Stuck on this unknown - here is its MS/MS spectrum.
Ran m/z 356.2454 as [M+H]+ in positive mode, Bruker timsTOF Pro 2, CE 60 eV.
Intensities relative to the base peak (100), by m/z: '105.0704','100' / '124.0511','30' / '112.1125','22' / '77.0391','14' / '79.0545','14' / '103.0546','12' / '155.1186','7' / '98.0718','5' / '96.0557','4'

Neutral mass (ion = [M+H]+): 356.2454 - 1.0073 = 355.2381 Da.
Formula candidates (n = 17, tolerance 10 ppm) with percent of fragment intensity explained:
C17H30FN5O2 -0.6 ppm, 100%
C18H34N3O2P -2.1 ppm, 100%
C20H29N5O +2.6 ppm, 100%
C19H34ClN3O -2.6 ppm, 94%
C17H33N5OS -6.9 ppm, 100%
Fragment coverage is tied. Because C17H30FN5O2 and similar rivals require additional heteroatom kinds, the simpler C20H29N5O is chosen (+2.6 ppm; RDBE 9).
Formulas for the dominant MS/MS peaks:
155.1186 C8H15N2O+, loss of C12H15N3
124.0511 C5H6N3O+, loss of C15H24N2
112.1125 C7H14N+, loss of C13H16N4O
105.0704 C8H9+, loss of C12H21N5O
103.0546 C8H7+, loss of C12H23N5O
98.0718 C4H8N3+, loss of C16H22N2O
96.0557 C4H6N3+, loss of C16H24N2O
79.0545 C6H7+, loss of C14H23N5O
77.0391 C6H5+, loss of C14H25N5O; phenyl
Substructures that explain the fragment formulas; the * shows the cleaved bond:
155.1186 *C(=O)NCC1CCN(C)CC1
124.0511 *C(=O)Nc1nn(*)cc1C
112.1125 *CC1CCN(C)CC1
105.0704 *C(C)c1ccccc1
Assigned: 3-[4-methyl-1-(1-phenylethyl)-1H-pyrazol-3-yl]-1-[(1-methylpiperidin-4-yl)methyl]urea / C20H29N5O / Cc1cn(C(C)c2ccccc2)nc1NC(=O)NCC1CCN(C)CC1
